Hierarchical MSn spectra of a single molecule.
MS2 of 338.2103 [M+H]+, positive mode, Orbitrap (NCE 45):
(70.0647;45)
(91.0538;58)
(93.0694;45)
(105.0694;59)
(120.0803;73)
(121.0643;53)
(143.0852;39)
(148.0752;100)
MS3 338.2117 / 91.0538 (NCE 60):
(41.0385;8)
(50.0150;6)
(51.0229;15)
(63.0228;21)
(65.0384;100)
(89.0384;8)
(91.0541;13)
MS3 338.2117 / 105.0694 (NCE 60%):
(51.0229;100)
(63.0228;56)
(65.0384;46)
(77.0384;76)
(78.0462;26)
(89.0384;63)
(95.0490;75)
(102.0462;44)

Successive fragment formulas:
C22H28NO2+, minus C15H21NO2 gives C7H7+
C22H28NO2+, minus C14H19NO2 gives C8H9+
Formula	C22H27NO2
Class	Estrane steroids
Smiles	C#CC1(O)CCC2C3CCC4=Cc5oncc5CC4(C)C3CCC21C
Name	Danatrol
